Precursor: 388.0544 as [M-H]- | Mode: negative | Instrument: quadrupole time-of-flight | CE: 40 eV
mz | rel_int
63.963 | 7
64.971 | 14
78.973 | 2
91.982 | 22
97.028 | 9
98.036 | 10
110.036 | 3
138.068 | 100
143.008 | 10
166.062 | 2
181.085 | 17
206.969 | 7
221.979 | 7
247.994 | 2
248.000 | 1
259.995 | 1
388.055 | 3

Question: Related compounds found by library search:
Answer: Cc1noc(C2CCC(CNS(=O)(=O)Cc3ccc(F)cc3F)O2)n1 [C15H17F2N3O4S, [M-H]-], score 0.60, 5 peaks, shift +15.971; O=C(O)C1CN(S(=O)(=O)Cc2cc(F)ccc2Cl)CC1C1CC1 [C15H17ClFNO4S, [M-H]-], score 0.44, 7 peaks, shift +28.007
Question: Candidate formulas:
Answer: C22H13FNO3P (-0.1 ppm), C15H17ClFN3O4S (+1.1 ppm), C19H14F2NO4P (-3.0 ppm); 186 CHNOPSFCl formulas within 10 ppm
Question: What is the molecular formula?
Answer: C15H17ClFN3O4S
Question: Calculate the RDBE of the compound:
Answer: 8
Question: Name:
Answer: 1-(3-chloro-4-fluorophenyl)-N-{[(2R,5S)-5-(3-methyl-1,2,4-oxadiazol-5-yl)oxolan-2-yl]methyl}methanesulfonamide
Question: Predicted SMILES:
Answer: Cc1noc(C2CCC(CNS(=O)(=O)Cc3ccc(F)c(Cl)c3)O2)n1
